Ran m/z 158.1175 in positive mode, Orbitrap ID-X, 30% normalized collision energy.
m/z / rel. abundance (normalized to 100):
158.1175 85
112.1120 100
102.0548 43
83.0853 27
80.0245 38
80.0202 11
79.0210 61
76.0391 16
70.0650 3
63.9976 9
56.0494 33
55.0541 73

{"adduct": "[M+H]+", "formula": "C8H15NO2", "smiles": "CC1CCC(C)N1CC(=O)O"}
